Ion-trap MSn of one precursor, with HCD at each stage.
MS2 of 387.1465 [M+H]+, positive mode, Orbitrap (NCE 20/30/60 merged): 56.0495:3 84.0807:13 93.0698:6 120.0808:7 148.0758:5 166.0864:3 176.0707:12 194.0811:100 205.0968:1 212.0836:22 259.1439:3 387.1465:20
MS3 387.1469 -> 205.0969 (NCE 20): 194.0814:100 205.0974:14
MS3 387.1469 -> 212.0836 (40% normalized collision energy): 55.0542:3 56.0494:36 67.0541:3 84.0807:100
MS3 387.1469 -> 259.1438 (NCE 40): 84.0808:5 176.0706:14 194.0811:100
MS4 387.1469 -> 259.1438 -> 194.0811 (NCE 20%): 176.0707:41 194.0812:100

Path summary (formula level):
C21H24ClN2O3+ -(C10H11ClO)-> C11H13N2O2+
C21H24ClN2O3+ -(C10H9NO2)-> C11H15ClNO+
C21H24ClN2O3+ -(C6H5ClO)-> C15H19N2O2+
- Which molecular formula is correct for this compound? C21H23ClN2O3
- Inferred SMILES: O=C(c1cc2c([nH]c1=O)CCCC2)N1CCCC(Oc2ccccc2Cl)C1
